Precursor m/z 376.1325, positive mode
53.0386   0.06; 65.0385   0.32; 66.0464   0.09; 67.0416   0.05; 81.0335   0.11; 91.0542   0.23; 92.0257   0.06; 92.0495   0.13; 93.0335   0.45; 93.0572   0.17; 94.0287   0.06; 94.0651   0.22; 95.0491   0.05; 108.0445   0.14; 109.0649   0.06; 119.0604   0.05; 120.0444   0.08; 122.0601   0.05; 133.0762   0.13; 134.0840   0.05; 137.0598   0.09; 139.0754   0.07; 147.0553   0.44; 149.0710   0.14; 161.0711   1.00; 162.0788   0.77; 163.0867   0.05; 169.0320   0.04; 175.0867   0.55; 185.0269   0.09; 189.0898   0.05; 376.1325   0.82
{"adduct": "[M+H]+", "candidate_formulas": "C18H21N3O4S (-0.1 ppm), C10H25N5O6S2 (+1.6 ppm), C21H20F3NS (-4.3 ppm); 54 CHNOPSFCl formulas within 5 ppm", "formula": "C18H21N3O4S", "fragments": "175.0867 C10H11N2O+, 162.0788 C9H10N2O+, 161.0711 C9H9N2O+", "groups": "methoxy, sulfonamide, benzene ring, furan, imidazole", "smiles": "COc1ccc(S(=O)(=O)NCCc2nc(-c3ccco3)cn2C)c(C)c1", "instrument": "Orbitrap ID-X, MSn scans merged into one pseudo-MS2", "collision_energy": "stepped or merged NCE 20/40/45/60"}
